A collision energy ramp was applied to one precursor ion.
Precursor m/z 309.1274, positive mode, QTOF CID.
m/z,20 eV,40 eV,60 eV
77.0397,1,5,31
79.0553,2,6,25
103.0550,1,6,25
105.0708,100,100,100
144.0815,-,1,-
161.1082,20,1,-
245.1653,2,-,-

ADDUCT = [M+H]+
FORMULA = C15H20N2O3S
SMILES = Cc1cccc(CS(=O)(=O)Cc2noc(CC(C)C)n2)c1
